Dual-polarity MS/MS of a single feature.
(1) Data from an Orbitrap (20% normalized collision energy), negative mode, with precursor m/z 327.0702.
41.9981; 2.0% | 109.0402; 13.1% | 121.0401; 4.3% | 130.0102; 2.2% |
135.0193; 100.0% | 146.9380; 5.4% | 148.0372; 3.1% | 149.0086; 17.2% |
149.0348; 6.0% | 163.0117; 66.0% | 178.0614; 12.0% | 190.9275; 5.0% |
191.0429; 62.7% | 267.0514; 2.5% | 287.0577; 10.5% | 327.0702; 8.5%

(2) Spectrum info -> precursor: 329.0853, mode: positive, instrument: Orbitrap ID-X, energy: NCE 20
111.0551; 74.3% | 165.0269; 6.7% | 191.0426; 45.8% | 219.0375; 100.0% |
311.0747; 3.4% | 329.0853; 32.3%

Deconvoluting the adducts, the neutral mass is 328.0775 from 327.0702 as [M-H]-; 328.0780 from 329.0853 as [M+H]+.
Which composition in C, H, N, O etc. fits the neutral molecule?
C13H11F3N4O3
Annotate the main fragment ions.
from the [M-H]- precursor, 287.0577 C13H8FN4O3-, 149.0348 C7H5N2O2-, 135.0193 C6H3N2O2-, 121.0401 C6H5N2O-, 109.0402 C5H5N2O-
Structure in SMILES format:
CC(C(=O)Nc1ncccc1O)n1nc(C(F)(F)F)ccc1=O
